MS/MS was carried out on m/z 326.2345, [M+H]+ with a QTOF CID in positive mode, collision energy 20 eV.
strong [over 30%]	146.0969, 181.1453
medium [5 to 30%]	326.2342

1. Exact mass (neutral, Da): 325.2266
2. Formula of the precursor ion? C19H28N5+
3. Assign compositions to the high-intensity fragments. 181.1453 C9H17N4+, 146.0969 C10H12N+
4. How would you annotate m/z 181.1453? C9H17N4+
5. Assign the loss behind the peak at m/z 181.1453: C10H11N
6. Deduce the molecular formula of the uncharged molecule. C19H27N5
7. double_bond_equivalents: 9
8. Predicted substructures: secondary amine, aniline nitrogen, benzene ring
9. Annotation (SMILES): CC(C)c1nnc2n1CC(NC1CCCNc3ccccc31)CC2
